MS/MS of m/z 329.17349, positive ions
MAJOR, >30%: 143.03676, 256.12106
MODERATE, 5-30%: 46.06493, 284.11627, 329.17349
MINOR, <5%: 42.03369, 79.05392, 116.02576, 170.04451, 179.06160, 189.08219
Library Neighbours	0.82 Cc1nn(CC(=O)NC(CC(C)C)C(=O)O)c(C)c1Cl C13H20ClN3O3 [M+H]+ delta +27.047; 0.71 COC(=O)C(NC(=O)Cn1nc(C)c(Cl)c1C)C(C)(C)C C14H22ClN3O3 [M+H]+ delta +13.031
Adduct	[M+H]+
Neutral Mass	328.1666
Candidate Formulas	C15H25ClN4O2 (-1.2 ppm), C12H28N2O6S (-1.8 ppm), C8H25ClN10S (-3.3 ppm); 21 CHNOPSFCl formulas within 5 ppm
Formula	C15H25ClN4O2
Fragments	284.11627 C13H19ClN3O2+; 256.12106 C12H19ClN3O+; 143.03676 C6H8ClN2+; 46.06493 C2H8N+; 42.03369 C2H4N+
Smiles	N(C(=O)Cn1nc(C)c(Cl)c1C)C(CC(C)C)C(=O)N(C)C
Instrument	Orbitrap ID-X
Collision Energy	merged NCE 15/20/30/60
